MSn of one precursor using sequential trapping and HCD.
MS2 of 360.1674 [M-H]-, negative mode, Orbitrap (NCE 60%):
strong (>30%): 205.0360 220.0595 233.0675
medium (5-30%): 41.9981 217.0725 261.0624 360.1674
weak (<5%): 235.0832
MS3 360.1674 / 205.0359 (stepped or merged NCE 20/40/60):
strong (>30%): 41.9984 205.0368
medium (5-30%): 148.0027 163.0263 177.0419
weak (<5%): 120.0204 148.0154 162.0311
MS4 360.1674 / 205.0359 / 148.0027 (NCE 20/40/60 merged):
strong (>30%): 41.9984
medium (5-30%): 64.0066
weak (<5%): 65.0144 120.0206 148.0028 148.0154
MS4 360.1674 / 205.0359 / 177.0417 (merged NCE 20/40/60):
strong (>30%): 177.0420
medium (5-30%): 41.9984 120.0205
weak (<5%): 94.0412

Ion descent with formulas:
C17H22N5O4-, minus C9H17NO gives C8H5N4O3-, minus CO gives C7H5N4O2-
Best-fit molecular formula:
C17H23N5O4
Tentative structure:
Cn1c(=O)c2nc(CCC(=O)NC3CCCCC3)c(=O)[nH]c2n(C)c1=O
